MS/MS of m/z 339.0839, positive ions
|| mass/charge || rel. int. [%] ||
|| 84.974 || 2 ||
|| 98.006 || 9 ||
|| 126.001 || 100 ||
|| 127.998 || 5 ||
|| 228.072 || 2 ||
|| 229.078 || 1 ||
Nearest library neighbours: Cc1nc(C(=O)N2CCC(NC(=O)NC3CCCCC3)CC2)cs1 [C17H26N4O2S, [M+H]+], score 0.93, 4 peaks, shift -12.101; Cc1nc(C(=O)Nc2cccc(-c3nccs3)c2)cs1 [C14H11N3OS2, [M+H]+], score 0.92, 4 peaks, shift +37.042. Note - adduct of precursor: [M+H]+. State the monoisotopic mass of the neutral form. 338.0759. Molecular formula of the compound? C15H18N2O3S2. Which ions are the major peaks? 126.001 C5H4NOS+, 98.006 C4H4NS+. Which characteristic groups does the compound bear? amide, sulfone, benzene ring, thiazole. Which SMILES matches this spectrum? CCN(C(=O)c1csc(C)n1)c1ccccc1S(=O)(=O)CC. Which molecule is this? N-[2-(ethanesulfonyl)phenyl]-N-ethyl-2-methyl-1,3-thiazole-4-carboxamide. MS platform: Bruker timsTOF Pro 2. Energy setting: 40 eV. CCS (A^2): 168.7.
